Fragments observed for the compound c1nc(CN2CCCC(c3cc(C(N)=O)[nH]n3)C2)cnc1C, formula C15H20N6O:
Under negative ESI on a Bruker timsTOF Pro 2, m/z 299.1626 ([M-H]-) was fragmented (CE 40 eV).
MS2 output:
281.1550 | 0.02; 193.1082 | 0.17 [C9H13N4O-]; 175.0995 | 0.15 [C9H11N4-]; 150.1041 | 1.00 [C8H12N3-]; 148.0873 | 0.03 [C8H10N3-]; 133.0790 | 0.05 [C8H9N2-]; 121.0764 | 0.10 [C7H9N2-]; 118.0409 | 0.05 [C6H4N3-]; 107.0614 | 0.09 [C6H7N2-]; 81.0453 | 0.11 [C4H5N2-]; 80.0500 | 0.02 [C5H6N-]
